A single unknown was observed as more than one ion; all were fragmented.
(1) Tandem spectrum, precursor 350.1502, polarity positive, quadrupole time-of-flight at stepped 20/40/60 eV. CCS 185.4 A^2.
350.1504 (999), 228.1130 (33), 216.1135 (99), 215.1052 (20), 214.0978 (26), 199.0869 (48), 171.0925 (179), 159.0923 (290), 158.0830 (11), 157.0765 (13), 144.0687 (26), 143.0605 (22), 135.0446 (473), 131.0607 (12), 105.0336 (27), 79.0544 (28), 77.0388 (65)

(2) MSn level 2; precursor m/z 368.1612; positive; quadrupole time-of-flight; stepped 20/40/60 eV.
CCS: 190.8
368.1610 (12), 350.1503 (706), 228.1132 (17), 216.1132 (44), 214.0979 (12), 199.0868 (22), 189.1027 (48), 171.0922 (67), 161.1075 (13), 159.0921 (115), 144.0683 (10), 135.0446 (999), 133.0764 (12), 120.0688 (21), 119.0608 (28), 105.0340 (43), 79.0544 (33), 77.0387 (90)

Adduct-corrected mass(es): 367.1535 from 350.1502 as [M+H-H2O]+; 367.1539 from 368.1612 as [M+H]+.
Provide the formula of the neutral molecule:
C20H21N3O4
Which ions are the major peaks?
from the [M+H]+ precursor, 350.1503 C20H20N3O3+, 171.0922 C11H11N2+, 159.0921 C10H11N2+, 135.0446 C8H7O2+, 77.0387 C6H5+
Please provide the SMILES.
O=C(CNc1ccccc1N1CCCC1=O)NCc1ccc2c(c1)OCO2
